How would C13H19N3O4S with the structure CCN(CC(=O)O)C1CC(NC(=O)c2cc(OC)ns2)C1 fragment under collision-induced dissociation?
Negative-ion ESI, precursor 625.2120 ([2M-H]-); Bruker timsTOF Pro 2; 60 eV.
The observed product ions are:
{"ions": [[81.9747, 47, "C3NS-"], [102.0553, 47, "C4H8NO2-"], [114.0011, 63, "C4H4NOS-"], [154.0874, 85, "C8H12NO2-"], [157.0078, 5, "C5H5N2O2S-"], [183.0232, 3, "C7H7N2O2S-"], [197.0925, 100, "C9H13N2O3-"]]}
